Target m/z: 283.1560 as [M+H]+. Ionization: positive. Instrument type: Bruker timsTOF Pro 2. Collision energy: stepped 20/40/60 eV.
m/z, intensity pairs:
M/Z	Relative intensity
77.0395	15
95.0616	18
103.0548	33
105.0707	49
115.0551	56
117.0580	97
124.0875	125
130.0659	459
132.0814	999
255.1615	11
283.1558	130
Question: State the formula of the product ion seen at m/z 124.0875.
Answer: C6H10N3+
Question: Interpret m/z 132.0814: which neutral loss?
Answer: C7H9N3O
Question: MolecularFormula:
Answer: C16H18N4O
Question: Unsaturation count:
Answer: 10
Question: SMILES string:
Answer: C1c2ccccc2CNC1C(=O)N1CCc2[nH]ncc2C1
Question: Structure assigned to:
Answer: 3-{1H,4H,5H,6H,7H-pyrazolo[4,3-c]pyridine-5-carbonyl}-1,2,3,4-tetrahydroisoquinoline
